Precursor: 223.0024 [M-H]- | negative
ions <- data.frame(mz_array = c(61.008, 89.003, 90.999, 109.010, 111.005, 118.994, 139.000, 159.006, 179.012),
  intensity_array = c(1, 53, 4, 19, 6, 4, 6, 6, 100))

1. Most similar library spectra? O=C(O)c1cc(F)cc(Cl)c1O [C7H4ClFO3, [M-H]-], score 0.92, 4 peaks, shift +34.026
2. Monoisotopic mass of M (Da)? 224.0097
3. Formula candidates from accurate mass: C8H4F4O3 (+0.1 ppm), C8H13ClOS2 (+0.2 ppm), C14H5FS (+0.3 ppm), C8H5ClN4O2 (-1.9 ppm), C6H9FN2O2S2 (+3.3 ppm); 11 CHNOPSFCl formulas within 5 ppm
4. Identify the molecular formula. C8H4F4O3
5. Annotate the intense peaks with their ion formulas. 179.012 C7H3F4O-, 159.006 C7H2F3O-, 109.010 C6H2FO-
6. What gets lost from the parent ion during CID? CO2 (carbon dioxide) to 179.012
7. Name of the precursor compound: 4-(difluoromethoxy)-2,6-difluorobenzoic acid
8. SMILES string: O=C(O)c1c(F)cc(OC(F)F)cc1F
9. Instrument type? Orbitrap ID-X
10. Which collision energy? merged NCE 15/20/60
